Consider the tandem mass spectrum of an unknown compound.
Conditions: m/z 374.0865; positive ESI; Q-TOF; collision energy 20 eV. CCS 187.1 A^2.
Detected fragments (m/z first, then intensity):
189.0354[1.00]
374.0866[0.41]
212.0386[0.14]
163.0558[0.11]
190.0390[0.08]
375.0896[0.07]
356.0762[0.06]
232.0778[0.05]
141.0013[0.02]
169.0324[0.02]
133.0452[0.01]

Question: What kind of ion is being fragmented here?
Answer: [M+H]+
Question: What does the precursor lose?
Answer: H2O (water) to 356.0762
Question: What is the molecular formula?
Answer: C19H16FNO4S
Question: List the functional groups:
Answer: amide; benzene ring; furan; aryl fluoride
Question: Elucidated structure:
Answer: O=C(NCCS(=O)(=O)c1ccccc1)c1ccc(-c2ccccc2F)o1
